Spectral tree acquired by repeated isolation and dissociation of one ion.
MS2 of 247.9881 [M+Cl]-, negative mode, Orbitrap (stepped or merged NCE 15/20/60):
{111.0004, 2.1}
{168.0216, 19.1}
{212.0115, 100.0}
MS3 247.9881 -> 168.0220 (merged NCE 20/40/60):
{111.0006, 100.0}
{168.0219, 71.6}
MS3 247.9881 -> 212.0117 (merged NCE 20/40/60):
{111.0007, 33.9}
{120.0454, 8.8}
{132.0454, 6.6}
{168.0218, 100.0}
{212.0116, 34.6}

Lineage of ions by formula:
C9H8Cl2NO3- -(CHClO2)-> C8H7ClNO-
C9H8Cl2NO3- -(ClH)-> C9H7ClNO3-
formula: C9H8ClNO3
smiles: O=C(O)CNC(=O)c1ccc(Cl)cc1
